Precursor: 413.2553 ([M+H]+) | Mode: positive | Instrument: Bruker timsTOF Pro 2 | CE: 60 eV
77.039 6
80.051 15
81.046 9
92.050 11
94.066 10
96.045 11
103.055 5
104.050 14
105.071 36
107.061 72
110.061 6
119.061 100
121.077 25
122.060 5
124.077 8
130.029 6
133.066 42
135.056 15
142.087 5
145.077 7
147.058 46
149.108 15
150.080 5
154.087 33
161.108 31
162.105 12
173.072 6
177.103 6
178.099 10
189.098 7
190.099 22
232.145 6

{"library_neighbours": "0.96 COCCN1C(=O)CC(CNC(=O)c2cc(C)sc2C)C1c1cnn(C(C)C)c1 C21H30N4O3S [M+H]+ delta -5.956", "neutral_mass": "412.2474", "formula": "C23H32N4O3", "fragments": "147.058 C8H7N2O+, 133.066 C9H9O+, 119.061 C7H7N2+, 107.061 C6H7N2+, 105.071 C8H9+", "smiles": "COCCN1C(=O)CC(CNC(=O)c2cc(C)cc(C)c2)C1c1cnn(C(C)C)c1"}
